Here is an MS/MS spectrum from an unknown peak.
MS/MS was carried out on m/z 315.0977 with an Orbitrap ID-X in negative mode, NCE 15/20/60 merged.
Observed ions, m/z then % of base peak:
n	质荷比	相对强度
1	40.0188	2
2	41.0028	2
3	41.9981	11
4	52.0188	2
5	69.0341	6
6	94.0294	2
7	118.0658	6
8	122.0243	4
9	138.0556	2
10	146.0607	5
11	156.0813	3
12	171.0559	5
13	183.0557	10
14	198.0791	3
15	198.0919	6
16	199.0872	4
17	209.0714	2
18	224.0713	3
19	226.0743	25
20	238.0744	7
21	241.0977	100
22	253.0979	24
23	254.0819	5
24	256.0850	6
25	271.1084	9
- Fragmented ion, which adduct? [M-H]-
- Determine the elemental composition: C16H16N2O5
- Structure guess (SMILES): c1ccccc1C(C)(NC(=O)c1noc2c1COCC2)C(=O)O
